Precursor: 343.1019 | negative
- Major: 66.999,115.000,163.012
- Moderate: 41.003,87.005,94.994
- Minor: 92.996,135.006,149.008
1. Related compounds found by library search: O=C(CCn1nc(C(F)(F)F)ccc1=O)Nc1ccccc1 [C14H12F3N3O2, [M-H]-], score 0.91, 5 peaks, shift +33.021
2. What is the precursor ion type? [M-H]-
3. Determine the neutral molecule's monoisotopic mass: 344.1096
4. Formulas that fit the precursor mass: C10H19F6N2O2P (+1.0 ppm), C14H15F3N4O3 (-1.3 ppm), C9H21FN6O3S2 (-2.6 ppm); 43 CHNOPSFCl formulas within 5 ppm
5. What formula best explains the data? C14H15F3N4O3
6. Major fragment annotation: 163.012 C5H2F3N2O-; 41.003 C2HO-
7. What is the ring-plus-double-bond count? 8
8. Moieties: amide, trifluoromethyl
9. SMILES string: Cc1noc(C)c1CC(=O)NCCn1nc(C(F)(F)F)ccc1=O
10. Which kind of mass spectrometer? Orbitrap ID-X, MSn scans merged into one pseudo-MS2
11. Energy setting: merged NCE 15/20/40/60
